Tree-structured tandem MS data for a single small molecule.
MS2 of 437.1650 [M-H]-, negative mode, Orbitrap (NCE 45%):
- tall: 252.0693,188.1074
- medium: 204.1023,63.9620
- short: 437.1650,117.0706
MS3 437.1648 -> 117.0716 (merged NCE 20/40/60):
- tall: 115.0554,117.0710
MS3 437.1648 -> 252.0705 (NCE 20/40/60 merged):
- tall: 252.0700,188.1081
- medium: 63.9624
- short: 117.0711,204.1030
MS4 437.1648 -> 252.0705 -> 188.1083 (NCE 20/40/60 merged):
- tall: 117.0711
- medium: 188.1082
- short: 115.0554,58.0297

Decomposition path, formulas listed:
C23H25N4O3S- -(C14H16N4O3S)-> C9H9-
C23H25N4O3S- -(C11H11N3)-> C12H14NO3S- -(O2S)-> C12H14NO-
- Neutral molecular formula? C23H26N4O3S
- Annotated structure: CC(=O)N1CCc2ccc(S(=O)(=O)Nc3cc(-c4cc(C)cc(C)c4)[nH]n3)cc2CC1
- Which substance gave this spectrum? 3-acetyl-N-[3-(3,5-dimethylphenyl)-1H-pyrazol-5-yl]-2,3,4,5-tetrahydro-1H-3-benzazepine-7-sulfonamide
